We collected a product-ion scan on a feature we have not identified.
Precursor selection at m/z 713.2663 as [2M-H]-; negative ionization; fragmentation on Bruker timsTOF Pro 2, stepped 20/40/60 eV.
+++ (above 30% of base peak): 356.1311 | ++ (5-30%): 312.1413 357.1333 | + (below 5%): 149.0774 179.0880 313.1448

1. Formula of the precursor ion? C40H39F2N2O8-
2. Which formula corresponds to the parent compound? C20H20FNO4
3. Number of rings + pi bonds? 11
4. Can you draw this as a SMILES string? O1CCC(CNC(=O)c2ccc(C(=O)O)cc2)(c2ccc(F)cc2)CC1
